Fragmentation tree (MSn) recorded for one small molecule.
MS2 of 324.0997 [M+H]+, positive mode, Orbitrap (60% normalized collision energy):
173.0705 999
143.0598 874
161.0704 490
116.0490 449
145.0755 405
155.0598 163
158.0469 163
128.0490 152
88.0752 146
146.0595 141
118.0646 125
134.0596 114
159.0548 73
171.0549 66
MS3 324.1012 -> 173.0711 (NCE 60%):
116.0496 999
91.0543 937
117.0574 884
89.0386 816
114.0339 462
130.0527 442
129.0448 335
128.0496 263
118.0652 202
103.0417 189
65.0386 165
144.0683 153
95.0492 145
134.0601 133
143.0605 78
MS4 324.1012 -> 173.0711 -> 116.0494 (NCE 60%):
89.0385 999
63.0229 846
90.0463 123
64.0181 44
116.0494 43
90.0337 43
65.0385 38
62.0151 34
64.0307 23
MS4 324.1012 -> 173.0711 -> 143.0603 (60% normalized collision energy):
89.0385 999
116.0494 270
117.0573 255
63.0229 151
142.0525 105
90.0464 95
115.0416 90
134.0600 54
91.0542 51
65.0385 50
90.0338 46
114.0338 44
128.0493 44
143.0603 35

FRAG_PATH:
C14H18N3O4S+ -(C4H9NO3S)-> C10H9N2O+ -(C2H3NO)-> C8H6N+
C14H18N3O4S+ -(C4H9NO3S)-> C10H9N2O+ -(CH2O)-> C9H7N2+
1. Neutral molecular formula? C14H17N3O4S
2. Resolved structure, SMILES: COc1ccc2cccc(NS(=O)(=O)N3CCOCC3)c2n1
